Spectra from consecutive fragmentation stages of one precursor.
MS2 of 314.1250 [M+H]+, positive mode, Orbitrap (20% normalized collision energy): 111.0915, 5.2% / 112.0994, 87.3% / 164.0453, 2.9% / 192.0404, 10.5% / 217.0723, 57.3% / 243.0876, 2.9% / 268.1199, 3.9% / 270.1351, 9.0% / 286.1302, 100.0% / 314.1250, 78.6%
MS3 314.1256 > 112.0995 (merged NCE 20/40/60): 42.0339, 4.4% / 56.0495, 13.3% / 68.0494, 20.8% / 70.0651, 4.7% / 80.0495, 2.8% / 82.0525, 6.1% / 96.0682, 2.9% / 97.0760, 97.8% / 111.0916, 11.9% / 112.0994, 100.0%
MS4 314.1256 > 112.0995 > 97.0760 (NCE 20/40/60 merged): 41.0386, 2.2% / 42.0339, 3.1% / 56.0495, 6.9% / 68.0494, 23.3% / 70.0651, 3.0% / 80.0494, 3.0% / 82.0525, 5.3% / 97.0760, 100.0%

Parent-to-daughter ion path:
C15H16N5O3+ -(C9H4N3O3)-> C6H12N2+ -(CH3)-> C5H9N2+
Q: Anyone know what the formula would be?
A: C15H15N5O3
Q: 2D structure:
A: O=C(c1cc2c(=O)nc[nH]c2cn1)N1CCN(C2CC2)C(=O)C1
